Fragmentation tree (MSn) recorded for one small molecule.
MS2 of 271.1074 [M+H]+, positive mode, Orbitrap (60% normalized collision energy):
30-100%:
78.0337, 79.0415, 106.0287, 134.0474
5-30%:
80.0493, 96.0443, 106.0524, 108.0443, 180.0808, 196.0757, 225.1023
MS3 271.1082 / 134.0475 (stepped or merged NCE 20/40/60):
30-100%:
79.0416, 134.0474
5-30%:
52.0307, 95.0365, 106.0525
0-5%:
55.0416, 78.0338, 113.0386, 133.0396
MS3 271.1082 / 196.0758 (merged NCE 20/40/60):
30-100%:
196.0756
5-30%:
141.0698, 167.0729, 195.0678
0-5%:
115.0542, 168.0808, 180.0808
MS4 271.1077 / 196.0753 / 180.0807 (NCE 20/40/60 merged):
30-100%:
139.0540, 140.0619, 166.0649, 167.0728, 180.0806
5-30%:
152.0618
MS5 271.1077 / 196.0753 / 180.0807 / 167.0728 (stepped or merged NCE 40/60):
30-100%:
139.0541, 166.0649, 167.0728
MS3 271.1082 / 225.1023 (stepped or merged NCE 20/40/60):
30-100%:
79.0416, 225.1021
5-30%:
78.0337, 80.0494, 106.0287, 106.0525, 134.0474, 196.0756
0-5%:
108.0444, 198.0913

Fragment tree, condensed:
C15H15N2O3+, minus C8H9O2 gives C7H6N2O+
C15H15N2O3+, minus CH2O2 gives C14H13N2O+
formula: C15H14N2O3
smiles: O=C(NC(Cc1ccccc1)C(=O)O)c1cccnc1
name: 3-phenyl-2-[(pyridin-3-yl)formamido]propanoic acid
